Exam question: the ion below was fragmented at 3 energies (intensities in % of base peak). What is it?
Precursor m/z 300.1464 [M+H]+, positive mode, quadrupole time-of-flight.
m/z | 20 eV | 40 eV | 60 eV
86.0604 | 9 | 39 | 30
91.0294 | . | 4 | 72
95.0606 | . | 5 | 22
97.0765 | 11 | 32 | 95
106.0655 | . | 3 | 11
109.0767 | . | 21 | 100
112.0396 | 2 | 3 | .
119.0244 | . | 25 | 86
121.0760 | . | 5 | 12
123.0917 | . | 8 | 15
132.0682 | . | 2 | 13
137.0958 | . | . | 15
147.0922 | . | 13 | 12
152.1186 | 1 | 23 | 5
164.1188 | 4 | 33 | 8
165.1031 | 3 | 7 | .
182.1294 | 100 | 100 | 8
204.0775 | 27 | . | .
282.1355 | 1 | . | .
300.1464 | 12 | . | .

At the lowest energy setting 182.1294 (C9H16N3O+) is the base peak; at the highest, 109.0767 (C6H9N2+) is.
Label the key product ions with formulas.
204.0775 C10H10N3O2+; 182.1294 C9H16N3O+; 164.1188 C9H14N3+; 152.1186 C8H14N3+; 147.0922 C9H11N2+; 132.0682 C8H8N2+; 123.0917 C7H11N2+; 121.0760 C7H9N2+
Neutral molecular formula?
C15H17N5O2
Proper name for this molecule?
5-cyano-N-[(2R,3S)-2-(1,5-dimethyl-1H-pyrazol-4-yl)oxolan-3-yl]-1H-pyrrole-2-carboxamide
Write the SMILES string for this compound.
Cc1c(C2OCCC2NC(=O)c2ccc(C#N)[nH]2)cnn1C
